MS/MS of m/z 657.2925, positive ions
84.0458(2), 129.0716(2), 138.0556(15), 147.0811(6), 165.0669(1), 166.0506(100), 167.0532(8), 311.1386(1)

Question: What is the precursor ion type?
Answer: [2M+H]+
Question: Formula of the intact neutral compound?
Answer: C18H20N2O4
Question: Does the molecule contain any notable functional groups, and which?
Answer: amide, alcohol, benzene ring, pyridine
Question: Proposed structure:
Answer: c1cccc2c1CCC(O)C2NC(=O)Cn1c(C)cc(O)cc1=O
Question: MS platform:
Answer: Bruker timsTOF Pro 2
Question: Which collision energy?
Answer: 60 eV
Question: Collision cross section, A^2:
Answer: 256.4
